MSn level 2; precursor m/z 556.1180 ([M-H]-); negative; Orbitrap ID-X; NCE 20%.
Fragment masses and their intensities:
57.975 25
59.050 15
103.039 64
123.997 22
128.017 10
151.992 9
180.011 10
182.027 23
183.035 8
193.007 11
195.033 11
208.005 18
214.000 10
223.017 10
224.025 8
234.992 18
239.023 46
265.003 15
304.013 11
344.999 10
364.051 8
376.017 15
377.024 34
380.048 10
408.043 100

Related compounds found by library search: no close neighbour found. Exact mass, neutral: 557.1250. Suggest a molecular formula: C21H27N5O9S2. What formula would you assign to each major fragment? 183.035 C6H7N4OS-, 151.992 C5H2N3OS-, 103.039 C4H7O3-, 59.050 C3H7O-, 57.975 CNS-. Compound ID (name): cefpodoxime proxetil. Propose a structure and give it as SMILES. C(OC)C1=C(C(=O)OC(C)OC(=O)OC(C)C)N2C(=O)C(NC(=O)C(=NOC)c3csc(N)n3)C2SC1.
